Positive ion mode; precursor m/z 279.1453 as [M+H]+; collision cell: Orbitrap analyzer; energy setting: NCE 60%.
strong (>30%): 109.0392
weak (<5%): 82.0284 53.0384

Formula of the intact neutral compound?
C13H18N4O3
Assigned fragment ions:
109.0392 C5H5N2O+, 53.0384 C4H5+
Identify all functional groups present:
amide; imide; pyrazole
Annotation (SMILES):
CCCN(C(=O)c1cnn(C)c1)C1CC(=O)N(C)C1=O
